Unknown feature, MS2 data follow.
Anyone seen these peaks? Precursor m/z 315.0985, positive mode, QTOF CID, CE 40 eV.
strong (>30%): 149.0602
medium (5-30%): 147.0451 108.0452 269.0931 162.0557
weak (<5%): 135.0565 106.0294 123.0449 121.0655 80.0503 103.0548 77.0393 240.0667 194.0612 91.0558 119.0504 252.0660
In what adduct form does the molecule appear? [M+H]+. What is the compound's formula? C16H14N2O5. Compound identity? 5-{[(2,3-dihydro-1,4-benzodioxin-6-yl)methyl]carbamoyl}pyridine-2-carboxylic acid. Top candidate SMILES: O=C(NCc1ccc2c(c1)OCCO2)c1ccc(C(=O)O)nc1.
